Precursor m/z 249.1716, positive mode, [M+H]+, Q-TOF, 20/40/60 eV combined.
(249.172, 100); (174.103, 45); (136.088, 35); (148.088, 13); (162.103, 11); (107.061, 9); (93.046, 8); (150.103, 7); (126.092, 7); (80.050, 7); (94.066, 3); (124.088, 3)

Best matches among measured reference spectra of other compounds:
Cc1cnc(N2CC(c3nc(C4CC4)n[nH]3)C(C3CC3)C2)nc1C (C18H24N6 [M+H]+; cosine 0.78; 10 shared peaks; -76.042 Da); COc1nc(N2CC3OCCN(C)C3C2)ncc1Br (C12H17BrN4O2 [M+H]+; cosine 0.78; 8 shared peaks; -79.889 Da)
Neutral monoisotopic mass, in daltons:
248.1637
Which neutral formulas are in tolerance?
C10H21FN4O2 (-2.1 ppm), C13H20N4O (+2.5 ppm), C13H28S2 (+4.4 ppm), C12H24O5 (+7.9 ppm); 6 CHNOPSFCl formulas within 10 ppm
Give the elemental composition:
C13H20N4O
What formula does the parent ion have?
C13H21N4O+
Fragment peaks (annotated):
174.103 C10H12N3+, 162.103 C9H12N3+, 150.103 C8H12N3+, 148.088 C8H10N3+, 136.088 C7H10N3+, 126.092 C7H12NO+, 107.061 C6H7N2+, 93.046 C5H5N2+
Which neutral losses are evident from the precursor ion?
C4H9NO (morpholine) to 162.103
Any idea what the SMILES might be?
Cc1cnc(N2CC3OCCN(C)C3C2)nc1C
